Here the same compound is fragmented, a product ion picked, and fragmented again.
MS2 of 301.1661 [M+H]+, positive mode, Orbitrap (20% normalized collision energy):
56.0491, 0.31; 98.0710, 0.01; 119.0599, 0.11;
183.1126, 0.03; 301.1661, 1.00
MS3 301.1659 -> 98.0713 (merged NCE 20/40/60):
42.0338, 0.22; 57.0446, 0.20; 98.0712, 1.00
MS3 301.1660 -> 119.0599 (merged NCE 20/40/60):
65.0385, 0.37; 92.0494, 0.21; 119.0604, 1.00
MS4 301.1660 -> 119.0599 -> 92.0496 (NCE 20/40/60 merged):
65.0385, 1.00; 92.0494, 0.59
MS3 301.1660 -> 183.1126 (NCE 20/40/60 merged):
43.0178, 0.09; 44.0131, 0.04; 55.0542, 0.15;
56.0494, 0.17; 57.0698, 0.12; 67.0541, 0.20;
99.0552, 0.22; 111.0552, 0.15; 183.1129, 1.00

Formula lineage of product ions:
C16H21N4O2+ -(C9H14N2O2)-> C7H7N2+ -(CHN)-> C6H6N+
C16H21N4O2+ -(C7H6N2)-> C9H15N2O2+
- Elemental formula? C16H20N4O2
- Deduced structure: O=C(NC1CCOCC1)N1CC(n2cnc3ccccc32)C1
